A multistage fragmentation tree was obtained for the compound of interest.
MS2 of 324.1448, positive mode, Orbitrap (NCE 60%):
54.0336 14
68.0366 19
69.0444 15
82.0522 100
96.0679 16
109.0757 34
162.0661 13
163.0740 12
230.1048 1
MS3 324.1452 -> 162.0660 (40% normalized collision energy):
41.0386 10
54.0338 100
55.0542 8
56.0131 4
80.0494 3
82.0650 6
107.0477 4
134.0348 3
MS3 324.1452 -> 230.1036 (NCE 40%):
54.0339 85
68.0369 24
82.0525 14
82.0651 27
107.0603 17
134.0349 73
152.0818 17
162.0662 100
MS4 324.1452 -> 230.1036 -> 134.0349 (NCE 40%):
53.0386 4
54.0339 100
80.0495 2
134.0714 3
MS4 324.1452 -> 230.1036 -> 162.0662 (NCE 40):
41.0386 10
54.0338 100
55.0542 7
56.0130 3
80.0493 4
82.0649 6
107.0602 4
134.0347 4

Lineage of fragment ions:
C17H18N5O2+ -(C9H10N2O)-> C8H8N3O+
C17H18N5O2+ -(C6H6O)-> C11H12N5O+ -(C5H8N2)-> C6H4N3O+
C17H18N5O2+ -(C6H6O)-> C11H12N5O+ -(C3H4N2)-> C8H8N3O+
{"adduct": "[M+H]+", "formula": "C17H17N5O2", "smiles": "N#Cc1nc(COc2ccccc2)oc1NCCCn1ccnc1"}
